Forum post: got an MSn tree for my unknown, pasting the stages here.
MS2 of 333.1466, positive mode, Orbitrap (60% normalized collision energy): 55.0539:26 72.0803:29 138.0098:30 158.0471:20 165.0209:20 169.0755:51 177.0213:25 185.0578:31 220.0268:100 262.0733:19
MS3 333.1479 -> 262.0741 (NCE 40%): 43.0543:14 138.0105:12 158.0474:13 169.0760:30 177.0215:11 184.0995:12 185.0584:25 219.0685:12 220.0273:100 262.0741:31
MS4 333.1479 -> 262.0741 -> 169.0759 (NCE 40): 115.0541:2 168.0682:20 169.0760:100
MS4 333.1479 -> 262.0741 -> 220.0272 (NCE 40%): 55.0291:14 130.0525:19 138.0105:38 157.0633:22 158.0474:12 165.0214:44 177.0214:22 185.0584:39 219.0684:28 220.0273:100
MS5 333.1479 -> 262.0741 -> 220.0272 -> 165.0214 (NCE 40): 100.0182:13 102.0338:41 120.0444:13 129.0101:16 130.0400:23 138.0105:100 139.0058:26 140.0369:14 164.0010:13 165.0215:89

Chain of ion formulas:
C17H22ClN4O+ -(C4H9N)-> C13H13ClN3O+ -(C2H4ClNO)-> C11H9N2+
C17H22ClN4O+ -(C4H9N)-> C13H13ClN3O+ -(C3H6)-> C10H7ClN3O+ -(C2HNO)-> C8H6ClN2+
{"adduct": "[M+H]+", "formula": "C17H21ClN4O", "smiles": "CC1CN(C(=O)Nc2cnn(-c3ccccc3Cl)c2C(C)C)C1"}
